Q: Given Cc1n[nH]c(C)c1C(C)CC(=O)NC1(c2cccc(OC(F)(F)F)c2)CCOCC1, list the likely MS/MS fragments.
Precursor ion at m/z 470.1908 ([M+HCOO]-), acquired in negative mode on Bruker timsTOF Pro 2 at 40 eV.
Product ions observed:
+++ [over 30%]: m/z 175.077 [C11H11O2-] 302.103 424.187 [C21H25F3N3O3-]
++ [5 to 30%]: m/z 84.991 [CF3O-] 121.077 [C7H9N2-] 145.066 [C10H9O-] 162.103 [C9H12N3-] 175.038 [C8H6F3O-] 216.103 [C13H14NO2-] 338.188 [C20H24N3O2-]
+ [up to 5%]: m/z 232.146 [C13H18N3O-] 308.176 [C19H22N3O-] 358.193 [C20H25FN3O2-]
